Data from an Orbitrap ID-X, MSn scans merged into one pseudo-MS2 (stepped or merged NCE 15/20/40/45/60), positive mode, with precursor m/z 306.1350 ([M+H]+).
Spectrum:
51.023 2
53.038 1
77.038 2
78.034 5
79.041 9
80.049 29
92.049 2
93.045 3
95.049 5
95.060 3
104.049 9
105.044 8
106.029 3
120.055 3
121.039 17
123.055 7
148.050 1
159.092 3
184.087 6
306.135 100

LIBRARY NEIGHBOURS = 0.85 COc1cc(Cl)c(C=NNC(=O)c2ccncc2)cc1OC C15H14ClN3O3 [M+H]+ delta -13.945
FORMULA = C17H15N5O
SMILES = Cc1cn(-c2ccccc2)nc1C=NNC(=O)c1ccncc1
